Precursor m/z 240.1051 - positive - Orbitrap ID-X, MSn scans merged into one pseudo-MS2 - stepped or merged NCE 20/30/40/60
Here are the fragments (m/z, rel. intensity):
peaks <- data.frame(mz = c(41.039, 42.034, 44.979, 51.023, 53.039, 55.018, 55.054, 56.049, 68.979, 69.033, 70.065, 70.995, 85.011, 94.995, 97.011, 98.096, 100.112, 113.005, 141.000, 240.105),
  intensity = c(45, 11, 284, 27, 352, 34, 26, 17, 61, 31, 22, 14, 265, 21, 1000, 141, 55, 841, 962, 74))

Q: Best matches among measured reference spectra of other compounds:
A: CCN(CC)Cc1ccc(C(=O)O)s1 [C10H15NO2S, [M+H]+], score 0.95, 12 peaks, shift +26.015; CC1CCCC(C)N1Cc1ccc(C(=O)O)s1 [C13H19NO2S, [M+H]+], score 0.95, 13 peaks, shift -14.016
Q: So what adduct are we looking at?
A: [M+H]+
Q: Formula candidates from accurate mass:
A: C12H17NO2S (-0.7 ppm), C7H18ClN5S (+2.8 ppm), C9H15F2NO4 (+3.8 ppm); 4 CHNOPSFCl formulas within 5 ppm
Q: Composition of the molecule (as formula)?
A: C12H17NO2S
Q: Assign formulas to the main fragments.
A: 141.000 C6H5O2S+; 113.005 C5H5OS+; 97.011 C5H5S+
Q: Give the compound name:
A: 5-[(2-methylpiperidin-1-yl)methyl]thiophene-2-carboxylic acid
Q: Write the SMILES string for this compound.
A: C1CCC(C)N(Cc2ccc(C(=O)O)s2)C1
